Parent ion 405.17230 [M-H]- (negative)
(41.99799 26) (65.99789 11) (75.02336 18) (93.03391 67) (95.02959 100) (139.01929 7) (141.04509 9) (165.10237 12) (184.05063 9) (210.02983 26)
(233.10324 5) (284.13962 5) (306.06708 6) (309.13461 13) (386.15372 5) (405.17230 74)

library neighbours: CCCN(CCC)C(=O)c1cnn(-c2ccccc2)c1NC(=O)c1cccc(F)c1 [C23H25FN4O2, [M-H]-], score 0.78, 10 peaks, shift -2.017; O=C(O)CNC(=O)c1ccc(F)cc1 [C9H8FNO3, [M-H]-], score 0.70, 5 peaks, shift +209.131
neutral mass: 406.1805
formula: C23H23FN4O2
diagnostic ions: 41.99799 = cyanate
smiles: O=C(Nc1c(C(=O)N2CCCCCC2)cnn1-c1ccccc1)c1cccc(F)c1
instrument: Orbitrap ID-X
collision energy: NCE 60%
